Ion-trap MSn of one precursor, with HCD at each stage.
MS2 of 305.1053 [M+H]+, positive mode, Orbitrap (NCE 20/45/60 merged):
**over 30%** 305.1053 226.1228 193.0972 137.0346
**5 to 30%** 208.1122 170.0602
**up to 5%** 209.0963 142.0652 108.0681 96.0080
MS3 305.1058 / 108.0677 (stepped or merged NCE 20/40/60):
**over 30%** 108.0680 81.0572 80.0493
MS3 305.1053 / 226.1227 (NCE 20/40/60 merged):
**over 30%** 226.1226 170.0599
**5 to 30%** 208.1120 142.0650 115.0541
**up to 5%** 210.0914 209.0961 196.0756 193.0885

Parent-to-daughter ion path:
C16H18ClN2O2+, minus C10H10ClO2 gives C6H8N2+
C16H18ClN2O2+, minus CH2ClNO gives C15H16NO+
formula: C16H17ClN2O2
smiles: CC1(C)CC(=O)C2=C(C1)NC(=O)NC2c1ccccc1Cl
